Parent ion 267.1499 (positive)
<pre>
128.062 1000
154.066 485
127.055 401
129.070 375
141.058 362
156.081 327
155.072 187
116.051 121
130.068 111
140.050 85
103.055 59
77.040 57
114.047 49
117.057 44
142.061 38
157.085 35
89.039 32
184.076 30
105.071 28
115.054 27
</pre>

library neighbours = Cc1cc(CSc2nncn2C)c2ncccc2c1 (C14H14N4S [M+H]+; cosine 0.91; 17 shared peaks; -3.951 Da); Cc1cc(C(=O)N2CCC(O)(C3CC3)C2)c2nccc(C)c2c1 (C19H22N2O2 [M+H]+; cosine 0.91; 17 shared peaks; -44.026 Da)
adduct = [M+H]+
candidate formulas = C17H18N2O (+2.7 ppm), C16H23ClO (-4.2 ppm), C13H24ClFO2 (-8.5 ppm); 14 CHNOPSFCl formulas within 10 ppm
formula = C17H18N2O
smiles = C#CC(C)N(C)C(=O)c1cc(C)cc2c(C)ccnc12
name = N-(but-3-yn-2-yl)-N,4,6-trimethylquinoline-8-carboxamide
instrument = Bruker timsTOF Pro 2
collision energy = 60 eV
ccs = 164.6
